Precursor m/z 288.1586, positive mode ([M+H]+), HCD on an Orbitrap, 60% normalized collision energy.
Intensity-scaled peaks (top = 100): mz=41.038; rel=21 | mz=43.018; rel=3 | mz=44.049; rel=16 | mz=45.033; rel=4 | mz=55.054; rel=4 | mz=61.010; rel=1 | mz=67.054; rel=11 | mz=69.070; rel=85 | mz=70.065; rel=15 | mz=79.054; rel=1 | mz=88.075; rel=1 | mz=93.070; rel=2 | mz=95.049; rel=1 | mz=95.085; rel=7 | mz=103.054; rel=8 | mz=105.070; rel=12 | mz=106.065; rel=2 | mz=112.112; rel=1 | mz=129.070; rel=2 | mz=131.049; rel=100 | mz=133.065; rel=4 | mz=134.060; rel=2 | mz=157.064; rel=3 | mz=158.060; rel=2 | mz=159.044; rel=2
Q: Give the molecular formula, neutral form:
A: C17H21NO3
Q: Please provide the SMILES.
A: c1ccc2occ(CC(=O)NC3CC(C)OC(C)C3)c2c1
